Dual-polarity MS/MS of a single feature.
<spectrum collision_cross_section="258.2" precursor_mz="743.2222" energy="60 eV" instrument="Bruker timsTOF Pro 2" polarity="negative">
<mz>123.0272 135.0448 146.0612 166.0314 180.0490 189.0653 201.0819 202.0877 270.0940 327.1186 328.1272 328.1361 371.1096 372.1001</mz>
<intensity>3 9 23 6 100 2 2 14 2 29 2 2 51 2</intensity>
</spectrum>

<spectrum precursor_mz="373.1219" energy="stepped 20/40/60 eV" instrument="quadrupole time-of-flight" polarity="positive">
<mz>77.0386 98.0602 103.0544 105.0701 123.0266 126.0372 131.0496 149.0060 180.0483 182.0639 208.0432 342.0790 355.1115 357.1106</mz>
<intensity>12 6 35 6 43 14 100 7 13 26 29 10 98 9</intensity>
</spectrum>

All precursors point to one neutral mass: 372.1147 from 743.2222 as [2M-H]-; 372.1146 from 373.1219 as [M+H]+.
What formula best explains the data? C19H20N2O4S
Label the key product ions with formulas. from the [M+H]+ precursor, 355.1115 C19H19N2O3S+, 208.0432 C10H10NO2S+, 131.0496 C9H7O+, 123.0266 C7H7S+, 103.0544 C8H7+
Best-matching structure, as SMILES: C(CNC(=O)C1CC(=O)N(C)C1c1cccs1)c1ccc(C(=O)O)cc1
